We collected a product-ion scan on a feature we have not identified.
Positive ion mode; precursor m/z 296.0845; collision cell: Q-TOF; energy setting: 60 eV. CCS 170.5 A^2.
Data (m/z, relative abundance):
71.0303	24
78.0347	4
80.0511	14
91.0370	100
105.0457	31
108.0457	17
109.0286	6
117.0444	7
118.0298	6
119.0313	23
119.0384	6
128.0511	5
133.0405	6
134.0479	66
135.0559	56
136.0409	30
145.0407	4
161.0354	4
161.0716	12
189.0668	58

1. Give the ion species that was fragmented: [M+H]+
2. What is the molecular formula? C13H11F2N3O3
3. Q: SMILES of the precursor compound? n1c(C(N)=O)oc2ccc(NC(=O)C3CC(F)(F)C3)cc12
